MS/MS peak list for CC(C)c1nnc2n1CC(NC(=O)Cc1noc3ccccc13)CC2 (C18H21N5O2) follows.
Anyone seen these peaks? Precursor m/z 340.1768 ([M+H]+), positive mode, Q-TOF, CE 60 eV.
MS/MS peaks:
mass=207.125; intensity=76 / mass=192.101; intensity=39 / mass=191.093; intensity=77 / mass=164.119; intensity=99 / mass=162.103; intensity=38 / mass=149.095; intensity=35 / mass=148.087; intensity=59 / mass=138.103; intensity=59 / mass=132.045; intensity=28 / mass=125.095; intensity=100 / mass=122.072; intensity=35 / mass=110.072; intensity=31
Collision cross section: 178.6
